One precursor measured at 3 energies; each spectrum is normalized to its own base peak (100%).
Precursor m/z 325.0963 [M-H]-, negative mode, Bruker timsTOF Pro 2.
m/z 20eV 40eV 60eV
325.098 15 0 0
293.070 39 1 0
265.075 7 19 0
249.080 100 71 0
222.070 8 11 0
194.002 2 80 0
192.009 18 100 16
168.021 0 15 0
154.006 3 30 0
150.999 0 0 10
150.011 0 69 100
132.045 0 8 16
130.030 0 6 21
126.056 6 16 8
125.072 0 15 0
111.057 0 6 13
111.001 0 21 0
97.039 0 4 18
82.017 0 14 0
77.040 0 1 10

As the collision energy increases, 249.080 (C13H14ClN2O-) gives way to 150.011 (C8H5ClN-) as the dominant ion.
1. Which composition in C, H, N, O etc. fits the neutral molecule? C15H19ClN2O4
2. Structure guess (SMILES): CCC(C)(NC(=O)CNC(=O)c1cccc(Cl)c1)C(=O)OC
